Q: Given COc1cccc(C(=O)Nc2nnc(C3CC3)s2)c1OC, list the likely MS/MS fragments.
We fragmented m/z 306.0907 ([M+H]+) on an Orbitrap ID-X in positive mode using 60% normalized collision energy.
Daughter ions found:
# abundant, over 30%
122.0358, 165.0543 [C9H9O3+]
# less abundant, 5 to 30%
79.0538 [C6H7+], 95.0487 [C6H7O+], 121.0280 [C7H5O2+], 150.0308, 168.0415
# low abundance, up to 5%
77.0382 [C6H5+], 105.0443, 109.0280, 109.0644 [C7H9O+], 137.0230
